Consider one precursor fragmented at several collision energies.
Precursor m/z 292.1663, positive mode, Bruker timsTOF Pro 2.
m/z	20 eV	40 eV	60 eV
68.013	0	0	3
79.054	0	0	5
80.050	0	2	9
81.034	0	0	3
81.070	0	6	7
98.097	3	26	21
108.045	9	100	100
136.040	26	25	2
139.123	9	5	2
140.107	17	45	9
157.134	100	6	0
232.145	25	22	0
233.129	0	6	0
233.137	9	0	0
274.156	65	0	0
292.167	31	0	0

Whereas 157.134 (C8H17N2O+) is the most intense fragment under gentle conditions, 108.045 (C6H6NO+) prevails under harsh ones.
ADDUCT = [M+H]+
FRAGMENTS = 274.156 C15H20N3O2+; 232.145 C13H18N3O+; 157.134 C8H17N2O+; 140.107 C8H14NO+; 136.040 C7H6NO2+; 108.045 C6H6NO+; 98.097 C6H12N+
FORMULA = C15H21N3O3
NAME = N-({1-[2-(5-hydroxypyridin-2-yl)acetyl]piperidin-2-yl}methyl)acetamide
SMILES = CC(=O)NCC1CCCCN1C(=O)Cc1ccc(O)cn1
